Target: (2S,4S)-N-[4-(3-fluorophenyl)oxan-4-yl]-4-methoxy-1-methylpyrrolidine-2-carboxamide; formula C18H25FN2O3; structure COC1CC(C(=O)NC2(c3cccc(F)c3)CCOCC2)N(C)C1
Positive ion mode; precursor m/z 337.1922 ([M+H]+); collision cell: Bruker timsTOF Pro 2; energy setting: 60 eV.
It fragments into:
82.0658 100
109.0454 70
114.0922 28
121.0456 12
134.0533 10
135.0608 8
146.0533 20
149.0771 16
Collision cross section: 178.9
